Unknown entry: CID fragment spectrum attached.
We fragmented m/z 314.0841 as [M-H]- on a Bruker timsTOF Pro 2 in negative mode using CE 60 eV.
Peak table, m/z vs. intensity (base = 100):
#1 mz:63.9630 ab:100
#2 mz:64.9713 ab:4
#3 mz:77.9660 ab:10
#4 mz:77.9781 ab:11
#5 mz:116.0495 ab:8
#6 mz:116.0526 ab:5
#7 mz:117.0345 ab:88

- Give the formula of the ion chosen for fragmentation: C17H16NO3S-
- Propose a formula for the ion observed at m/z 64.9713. HO2S-
- So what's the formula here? C17H17NO3S
- What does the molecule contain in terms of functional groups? sulfonamide, benzene ring, furan
- What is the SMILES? CC(NS(=O)(=O)Cc1ccccc1)c1cc2ccccc2o1
